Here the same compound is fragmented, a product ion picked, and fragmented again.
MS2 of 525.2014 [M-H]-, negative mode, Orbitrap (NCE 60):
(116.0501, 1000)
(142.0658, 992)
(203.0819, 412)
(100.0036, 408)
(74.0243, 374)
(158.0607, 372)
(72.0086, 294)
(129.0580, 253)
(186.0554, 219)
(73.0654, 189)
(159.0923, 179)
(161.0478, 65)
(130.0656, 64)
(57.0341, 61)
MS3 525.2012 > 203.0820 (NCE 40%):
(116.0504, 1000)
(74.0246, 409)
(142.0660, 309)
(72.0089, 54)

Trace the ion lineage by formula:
C31H29N2O6- -(C20H18O4)-> C11H11N2O2-
formula	C31H30N2O6
class	Fluorenes
name	Fmoc-D-Trp(Boc)-OH
smiles	CC(C)(C)OC(=O)n1cc(CC(NC(=O)OCC2c3ccccc3-c3ccccc32)C(=O)O)c2ccccc21
